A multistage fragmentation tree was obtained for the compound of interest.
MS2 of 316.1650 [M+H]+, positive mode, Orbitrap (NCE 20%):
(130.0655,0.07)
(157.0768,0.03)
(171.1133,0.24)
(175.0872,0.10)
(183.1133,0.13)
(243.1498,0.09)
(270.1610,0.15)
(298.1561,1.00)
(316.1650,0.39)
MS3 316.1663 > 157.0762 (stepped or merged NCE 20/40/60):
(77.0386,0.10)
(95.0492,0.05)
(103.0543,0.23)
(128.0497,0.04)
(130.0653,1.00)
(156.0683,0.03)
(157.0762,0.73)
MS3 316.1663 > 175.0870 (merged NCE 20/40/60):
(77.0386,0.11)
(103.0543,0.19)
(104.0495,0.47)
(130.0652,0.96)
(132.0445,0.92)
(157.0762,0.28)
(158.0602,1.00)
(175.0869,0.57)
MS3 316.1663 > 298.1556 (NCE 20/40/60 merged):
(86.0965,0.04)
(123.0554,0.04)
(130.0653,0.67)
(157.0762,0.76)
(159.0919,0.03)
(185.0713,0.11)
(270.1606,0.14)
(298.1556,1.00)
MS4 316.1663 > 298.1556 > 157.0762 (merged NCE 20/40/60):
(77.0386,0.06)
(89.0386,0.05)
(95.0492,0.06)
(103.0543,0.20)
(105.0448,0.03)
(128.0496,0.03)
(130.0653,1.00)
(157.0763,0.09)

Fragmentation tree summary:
C17H22N3O3+ -(C7H13NO3)-> C10H9N2+
C17H22N3O3+ -(C7H11NO2)-> C10H11N2O+
C17H22N3O3+ -(H2O)-> C17H20N3O2+ -(C7H11NO2)-> C10H9N2+
Formula: C17H21N3O3
Smiles: C12(O)CC3C(=O)NC(CC(C)C)C(=O)N3C1Nc1ccccc12
